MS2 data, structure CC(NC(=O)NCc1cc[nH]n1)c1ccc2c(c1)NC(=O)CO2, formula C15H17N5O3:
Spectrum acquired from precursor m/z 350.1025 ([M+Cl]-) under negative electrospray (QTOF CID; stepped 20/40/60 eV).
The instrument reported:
67.031 5
96.058 32
144.045 3
146.060 3
174.055 35
191.083 15
217.062 51
314.127 100
Collision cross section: 176.2
